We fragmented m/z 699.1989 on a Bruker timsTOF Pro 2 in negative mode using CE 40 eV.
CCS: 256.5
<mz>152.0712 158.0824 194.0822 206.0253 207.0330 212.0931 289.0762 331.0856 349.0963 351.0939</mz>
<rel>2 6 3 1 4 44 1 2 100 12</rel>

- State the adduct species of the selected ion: [2M-H]-
- Give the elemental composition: C17H19ClN2O4
- Molecular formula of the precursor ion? C34H37Cl2N4O8-
- Resolved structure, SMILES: O=C(O)CC1(NCc2cc(-c3ccc(Cl)cc3)no2)CCOCC1
